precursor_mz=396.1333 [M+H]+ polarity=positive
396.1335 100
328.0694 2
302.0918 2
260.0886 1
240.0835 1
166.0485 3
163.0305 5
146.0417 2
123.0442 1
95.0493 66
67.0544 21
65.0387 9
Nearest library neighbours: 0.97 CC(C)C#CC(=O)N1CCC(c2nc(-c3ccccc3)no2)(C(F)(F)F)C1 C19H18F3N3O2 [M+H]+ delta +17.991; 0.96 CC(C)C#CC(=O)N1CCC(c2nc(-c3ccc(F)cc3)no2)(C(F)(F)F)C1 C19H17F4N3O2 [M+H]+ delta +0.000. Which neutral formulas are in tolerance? C19H17F4N3O2 (+0.8 ppm), C21H21ClF3NO (-0.9 ppm), C13H22ClF4N3O4 (+6.4 ppm), C12H22F4N3O5P (+6.8 ppm); 145 CHNOPSFCl formulas within 10 ppm. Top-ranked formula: C19H17F4N3O2. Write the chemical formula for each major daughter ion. 163.0305 C8H4FN2O+; 95.0493 C6H7O+; 67.0544 C5H7+; 65.0387 C5H5+. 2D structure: CC(C)C#CC(=O)N1CCC(c2nc(-c3cccc(F)c3)no2)(C(F)(F)F)C1. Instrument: Bruker timsTOF Pro 2. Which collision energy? 20/40/60 eV combined. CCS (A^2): 192.7.
